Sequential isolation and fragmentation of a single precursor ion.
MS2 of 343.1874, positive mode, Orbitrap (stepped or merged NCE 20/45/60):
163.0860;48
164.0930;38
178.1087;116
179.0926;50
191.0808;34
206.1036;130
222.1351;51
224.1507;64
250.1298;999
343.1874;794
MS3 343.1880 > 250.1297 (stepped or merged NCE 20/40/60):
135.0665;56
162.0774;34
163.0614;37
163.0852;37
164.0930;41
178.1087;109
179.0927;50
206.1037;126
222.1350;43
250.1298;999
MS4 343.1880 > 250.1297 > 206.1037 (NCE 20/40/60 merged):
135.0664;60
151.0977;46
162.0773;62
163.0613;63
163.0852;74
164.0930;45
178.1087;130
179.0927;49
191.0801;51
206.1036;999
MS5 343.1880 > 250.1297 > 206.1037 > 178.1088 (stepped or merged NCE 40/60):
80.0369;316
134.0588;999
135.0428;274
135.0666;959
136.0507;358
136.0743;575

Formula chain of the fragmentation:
C17H23N6O2+ -(C6H7N)-> C11H16N5O2+ -(C2H4O)-> C9H12N5O+ -(CO)-> C8H12N5+
{"adduct": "[M+H]+", "formula": "C17H22N6O2", "smiles": "CN(C)c1nc(N2CCOCC2)ncc1NC(=O)Nc1ccccc1"}
